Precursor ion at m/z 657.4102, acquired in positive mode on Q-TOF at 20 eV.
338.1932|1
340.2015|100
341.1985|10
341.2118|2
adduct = [2M+Na]+
formula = C18H27N3O2
rdbe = 7
